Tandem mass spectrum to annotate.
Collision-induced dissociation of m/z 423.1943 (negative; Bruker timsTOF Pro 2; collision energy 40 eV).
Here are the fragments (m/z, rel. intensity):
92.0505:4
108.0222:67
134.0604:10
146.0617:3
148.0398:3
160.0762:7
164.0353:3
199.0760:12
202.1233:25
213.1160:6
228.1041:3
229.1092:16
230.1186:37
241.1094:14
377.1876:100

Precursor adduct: [M+HCOO]-. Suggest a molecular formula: C23H26N2O3. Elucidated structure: Cc1ccc(C(=O)N2CCCC(C(=O)NCc3ccc4c(c3)COC4)C2)cc1. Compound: N-[(1,3-dihydro-2-benzofuran-5-yl)methyl]-1-(4-methylbenzoyl)piperidine-3-carboxamide.
